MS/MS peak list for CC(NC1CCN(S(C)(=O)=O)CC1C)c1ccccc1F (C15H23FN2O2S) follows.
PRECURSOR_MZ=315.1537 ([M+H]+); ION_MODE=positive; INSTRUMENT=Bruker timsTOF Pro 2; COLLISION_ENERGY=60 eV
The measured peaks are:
103.0550 100
77.0390 46
123.0614 26
98.0969 9
102.0472 4
97.0456 4
82.0653 3
121.0454 2
96.0811 2
95.0294 2
101.0389 2
CCS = 164.8
